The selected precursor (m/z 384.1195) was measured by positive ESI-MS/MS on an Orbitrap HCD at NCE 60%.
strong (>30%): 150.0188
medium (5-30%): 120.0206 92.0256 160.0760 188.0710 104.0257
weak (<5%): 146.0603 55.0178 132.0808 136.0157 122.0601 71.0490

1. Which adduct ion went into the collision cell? [M+H]+
2. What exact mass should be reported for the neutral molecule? 383.1117
3. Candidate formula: C19H17N3O6
4. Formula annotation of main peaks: 150.0188 C7H4NO3+; 120.0206 C7H4O2+; 92.0256 C6H4O+
5. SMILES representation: c1(C(=O)O)ccccc1NC(=O)C1CCCN1C(=O)c1ccc([N+](=O)[O-])cc1
